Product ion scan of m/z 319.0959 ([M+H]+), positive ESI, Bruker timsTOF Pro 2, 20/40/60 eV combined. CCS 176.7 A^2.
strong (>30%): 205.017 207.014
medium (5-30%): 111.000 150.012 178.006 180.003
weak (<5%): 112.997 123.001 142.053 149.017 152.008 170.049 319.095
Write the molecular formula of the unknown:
C15H15ClN4O2
Compound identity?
3-(3-chlorophenyl)-N-[(5-oxopyrrolidin-2-yl)methyl]-1H-pyrazole-4-carboxamide
What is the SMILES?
O=C1CCC(CNC(=O)c2c[nH]nc2-c2cccc(Cl)c2)N1
